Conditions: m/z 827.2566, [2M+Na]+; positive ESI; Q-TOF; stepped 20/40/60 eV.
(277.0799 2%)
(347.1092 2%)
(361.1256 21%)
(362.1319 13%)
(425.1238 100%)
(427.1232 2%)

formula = C17H21F3N4O2S
groups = amide; pyridine; pyrazole; trifluoromethyl
smiles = Cc1nn(-c2ccc(C(F)(F)F)cn2)c(C)c1CC(=O)NCC(C)S(C)=O
